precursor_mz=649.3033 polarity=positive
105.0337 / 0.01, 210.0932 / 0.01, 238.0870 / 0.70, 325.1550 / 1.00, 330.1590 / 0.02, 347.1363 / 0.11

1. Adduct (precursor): [2M+H]+
2. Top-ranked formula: C19H20N2O3
3. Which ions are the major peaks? 325.1550 C19H21N2O3+, 238.0870 C15H12NO2+
4. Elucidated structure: c1cc(C)c(NC(=O)c2ccccc2)cc1C(=O)N1CC(OC)C1
5. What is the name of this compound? N-[5-(3-methoxyazetidine-1-carbonyl)-2-methylphenyl]benzamide
6. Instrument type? Bruker timsTOF Pro 2
7. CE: stepped 20/40/60 eV
8. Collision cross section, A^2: 253.8
